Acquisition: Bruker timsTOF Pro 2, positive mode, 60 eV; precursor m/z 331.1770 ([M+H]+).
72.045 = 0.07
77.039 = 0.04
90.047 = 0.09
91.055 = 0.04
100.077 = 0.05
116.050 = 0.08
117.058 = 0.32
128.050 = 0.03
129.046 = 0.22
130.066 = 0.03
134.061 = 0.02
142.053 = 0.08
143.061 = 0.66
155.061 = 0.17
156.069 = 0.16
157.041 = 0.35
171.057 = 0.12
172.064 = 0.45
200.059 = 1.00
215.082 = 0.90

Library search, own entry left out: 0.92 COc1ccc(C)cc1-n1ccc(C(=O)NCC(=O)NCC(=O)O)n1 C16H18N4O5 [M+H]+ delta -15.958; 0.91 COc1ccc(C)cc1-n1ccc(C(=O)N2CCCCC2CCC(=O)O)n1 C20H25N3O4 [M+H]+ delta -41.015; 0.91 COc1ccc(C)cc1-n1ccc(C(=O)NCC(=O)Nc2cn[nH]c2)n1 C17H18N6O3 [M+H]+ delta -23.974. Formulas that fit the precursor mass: C17H22N4O3 (+1.6 ppm), C14H29ClF2N2S (-3.3 ppm), C14H26ClF3N2O (+3.5 ppm), C9H27ClN8OS (-6.0 ppm), C15H21F3N4O (+9.0 ppm); 39 CHNOPSFCl formulas within 10 ppm. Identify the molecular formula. C17H22N4O3. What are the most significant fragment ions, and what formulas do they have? 215.082 C12H11N2O2+; 200.059 C11H8N2O2+; 172.064 C10H8N2O+; 155.061 C10H7N2+; 143.061 C9H7N2+. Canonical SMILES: COc1ccc(C)cc1-n1ccc(C(=O)NCCC(=O)N(C)C)n1.
